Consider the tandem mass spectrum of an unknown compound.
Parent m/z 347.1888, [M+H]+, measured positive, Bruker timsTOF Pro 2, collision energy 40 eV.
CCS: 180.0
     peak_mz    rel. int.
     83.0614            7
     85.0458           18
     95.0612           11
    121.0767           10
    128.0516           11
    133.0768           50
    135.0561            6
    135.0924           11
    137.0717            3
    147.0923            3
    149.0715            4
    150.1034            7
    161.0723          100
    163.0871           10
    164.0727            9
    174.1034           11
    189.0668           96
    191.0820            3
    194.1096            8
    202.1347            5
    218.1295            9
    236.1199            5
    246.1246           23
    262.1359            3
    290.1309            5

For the [M+H]+ case the neutral comes to 347.1888 - 1.0073 = 346.1815 Da.
Formula: C18H23FN4O2, +2.9 ppm, RDBE 9 (one of 42 candidates at 10 ppm).
Here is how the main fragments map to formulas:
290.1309 C15H17FN3O2+, loss of C3H7N
246.1246 C13H16N3O2+, loss of C5H8FN
236.1199 C12H15FN3O+, loss of C6H9NO
194.1096 C10H13FN3+, loss of C8H11NO2
189.0668 C10H9N2O2+, loss of C8H15FN2
163.0871 C9H11N2O+, loss of C9H13FN2O
128.0516 C6H7FNO+, loss of C12H17N3O
85.0458 C5H6F+, loss of C13H18N4O2
83.0614 C4H7N2+, loss of C14H17FN2O2
Pieces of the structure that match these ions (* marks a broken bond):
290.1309 *C(=O)CCC(C(=O)N1CCC=C(F)C1)C(*)c1nccn1C
246.1246 *C(=O)C1CCC(=O)N(C2CC2)C1c1nccn1C
236.1199 *C(C(=O)N1CCC=C(F)C1)C(*)c1nccn1C
128.0516 *C(=O)N1CCC=C(F)C1
Formula C18H23FN4O2 - structure Cn1ccnc1C1C(C(=O)N2CCC=C(F)C2)CCC(=O)N1C1CC1.
